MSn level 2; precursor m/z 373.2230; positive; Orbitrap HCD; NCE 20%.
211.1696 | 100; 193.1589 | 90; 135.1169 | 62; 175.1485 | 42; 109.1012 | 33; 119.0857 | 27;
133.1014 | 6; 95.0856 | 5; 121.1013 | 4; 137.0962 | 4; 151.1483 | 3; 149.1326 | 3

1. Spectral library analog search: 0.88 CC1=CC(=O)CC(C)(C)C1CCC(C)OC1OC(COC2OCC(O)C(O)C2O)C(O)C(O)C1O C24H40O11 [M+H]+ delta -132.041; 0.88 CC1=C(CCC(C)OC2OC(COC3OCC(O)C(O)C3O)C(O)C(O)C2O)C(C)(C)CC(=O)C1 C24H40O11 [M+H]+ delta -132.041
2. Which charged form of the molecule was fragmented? [M+H]+
3. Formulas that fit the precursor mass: C16H33FO8 (-0.6 ppm), C20H28N4O3 (-1.1 ppm), C15H28F4N4O2 (+2.4 ppm), C19H32O7 (+2.5 ppm); 25 CHNOPSFCl formulas within 5 ppm
4. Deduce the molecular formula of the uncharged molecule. C19H32O7
5. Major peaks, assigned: 211.1696 C13H23O2+; 193.1589 C13H21O+; 175.1485 C13H19+; 135.1169 C10H15+; 109.1012 C8H13+
6. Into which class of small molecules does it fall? Lipids and lipid-like molecules > Fatty Acyls > Fatty acyl glycosides
7. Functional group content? ketone; alcohol; glycoside
8. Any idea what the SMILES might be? CC1=CC(=O)CC(C)(C)C1CCC(C)OC1OC(CO)C(O)C(O)C1O
9. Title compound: 3,5,5-Trimethyl-4-[3-(beta-D-glucopyranosyloxy)butyl]-2-cyclohexene-1-one
